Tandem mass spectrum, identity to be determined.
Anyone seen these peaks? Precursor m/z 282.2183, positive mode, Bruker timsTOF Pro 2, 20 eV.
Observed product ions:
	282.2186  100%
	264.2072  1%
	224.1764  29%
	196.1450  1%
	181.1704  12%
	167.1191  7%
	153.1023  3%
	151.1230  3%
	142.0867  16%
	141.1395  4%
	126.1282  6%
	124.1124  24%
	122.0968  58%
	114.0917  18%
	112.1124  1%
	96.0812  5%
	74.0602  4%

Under [M+H]+, neutral M equals 282.2183 - 1.0073 = 281.2110 Da.
Entry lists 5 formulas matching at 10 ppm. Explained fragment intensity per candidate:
C8H27N9S 0.0 ppm, 6%
C12H28FN3O3 -1.6 ppm, 6%
C15H27N3O2 +2.5 ppm, 96%
C8H24FN9O +8.0 ppm, 35%
Since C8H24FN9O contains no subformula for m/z 181.1704, and C15H27N3O2 yields C11H21N2+, the latter is preferred.
Since C15H27N3O2 explains more fragment intensity than any rival, it was chosen (+2.5 ppm, RDBE 4).
Fragment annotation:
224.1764 C12H22N3O+, loss of C3H6O
142.0867 C7H12NO2+, loss of C8H16N2
124.1124 C8H14N+, loss of C7H14N2O2
122.0968 C8H12N+, loss of C7H16N2O2
114.0917 C6H12NO+, loss of C9H16N2O
Fragments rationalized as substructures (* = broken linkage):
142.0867 *C(=O)CN(CCO)C1CC1
124.1124 *C1CCN(C2CC2)CC1
122.0968 *C1CCN(C2CC2)CC1
114.0917 *CN(CCO)C1CC1
Identification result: 2-[cyclopropyl(2-hydroxyethyl)amino]-N-(1-cyclopropylpiperidin-4-yl)acetamide (C15H27N3O2) with SMILES O=C(CN(CCO)C1CC1)NC1CCN(C2CC2)CC1.
